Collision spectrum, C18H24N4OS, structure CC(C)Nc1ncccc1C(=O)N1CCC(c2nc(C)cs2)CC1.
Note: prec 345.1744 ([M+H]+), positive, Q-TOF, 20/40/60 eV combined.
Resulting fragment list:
[345.1756, 999] "C18H25N4OS+",[145.0769, 918] "C9H9N2+",[163.0874, 749] "C9H11N2O+",[121.0403, 258] "C6H5N2O+",[183.0960, 151] "C9H15N2S+",[303.1287, 148] "C15H19N4OS+",[93.0453, 147] "C5H5N2+",[123.0562, 49] "C6H7N2O+",[104.0498, 33] "C7H6N+",[166.0690, 25] "C9H12NS+",[103.0295, 20] "C6H3N2+"
